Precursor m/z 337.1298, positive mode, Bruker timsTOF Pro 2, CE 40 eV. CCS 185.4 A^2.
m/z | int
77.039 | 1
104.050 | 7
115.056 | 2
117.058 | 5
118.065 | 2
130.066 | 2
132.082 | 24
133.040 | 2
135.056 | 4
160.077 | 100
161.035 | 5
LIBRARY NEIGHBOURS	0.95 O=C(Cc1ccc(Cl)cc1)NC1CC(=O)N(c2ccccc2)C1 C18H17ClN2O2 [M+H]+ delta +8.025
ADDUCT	[M+H]+
CANDIDATE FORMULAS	C18H16N4O3 (+0.8 ppm), C16H18F2N4S (+1.5 ppm), C9H23Cl2FN6O2 (-5.5 ppm); 68 CHNOPSFCl formulas within 10 ppm
FORMULA	C18H16N4O3
SMILES	c1(N2CC(NC(=O)c3ccc4[nH]c(=O)[nH]c4c3)CC2=O)ccccc1
NAME	2-oxo-N-(5-oxo-1-phenylpyrrolidin-3-yl)-2,3-dihydro-1H-1,3-benzodiazole-5-carboxamide
